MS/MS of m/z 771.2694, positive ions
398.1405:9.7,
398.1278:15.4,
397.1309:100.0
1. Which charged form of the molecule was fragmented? [2M+Na]+
2. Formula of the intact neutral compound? C18H22N4O3S
3. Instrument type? Bruker timsTOF Pro 2
4. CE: 40 eV
5. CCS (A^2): 257.6
